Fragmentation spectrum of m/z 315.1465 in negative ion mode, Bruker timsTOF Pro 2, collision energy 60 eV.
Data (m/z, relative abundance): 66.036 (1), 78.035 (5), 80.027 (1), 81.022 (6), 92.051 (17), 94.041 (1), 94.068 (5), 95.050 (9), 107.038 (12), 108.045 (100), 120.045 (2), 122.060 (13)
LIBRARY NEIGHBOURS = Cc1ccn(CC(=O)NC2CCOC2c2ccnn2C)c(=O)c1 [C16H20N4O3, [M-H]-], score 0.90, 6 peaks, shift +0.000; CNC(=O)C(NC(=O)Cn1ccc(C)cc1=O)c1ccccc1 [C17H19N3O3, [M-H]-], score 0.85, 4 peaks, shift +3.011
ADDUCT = [M-H]-
FORMULA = C16H20N4O3
PRECURSOR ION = C16H19N4O3-
NAME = N-[(2S,3S)-2-(1-methyl-1H-pyrazol-5-yl)oxolan-3-yl]-2-(3-methyl-2-oxo-1,2-dihydropyridin-1-yl)acetamide
SMILES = c1(C)cccn(CC(=O)NC2CCOC2c2ccnn2C)c1=O
